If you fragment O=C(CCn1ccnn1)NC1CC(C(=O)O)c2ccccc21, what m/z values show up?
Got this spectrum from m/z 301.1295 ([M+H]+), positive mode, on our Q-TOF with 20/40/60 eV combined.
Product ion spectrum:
72.0455[0.146], 91.0550[0.072], 105.0708[0.165], 115.0551[1.000], 117.0707[0.163], 133.0658[0.749], 141.0779[0.883], 161.0606[0.347]
